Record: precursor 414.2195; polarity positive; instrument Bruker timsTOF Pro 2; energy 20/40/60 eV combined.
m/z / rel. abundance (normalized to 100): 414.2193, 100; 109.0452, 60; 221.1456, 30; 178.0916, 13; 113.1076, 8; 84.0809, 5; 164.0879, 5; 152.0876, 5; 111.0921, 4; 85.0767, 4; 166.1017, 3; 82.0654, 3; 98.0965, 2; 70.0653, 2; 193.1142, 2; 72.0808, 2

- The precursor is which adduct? [M+H]+
- Neutral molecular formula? C23H28FN3O3
- Canonical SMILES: C1CN(CC(=O)Nc2ccc3c(c2)OCCCO3)CCN(Cc2ccc(F)cc2)C1
- Library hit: N-(3,4-dihydro-2H-1,5-benzodioxepin-7-yl)-2-{4-[(4-fluorophenyl)methyl]-1,4-diazepan-1-yl}acetamide
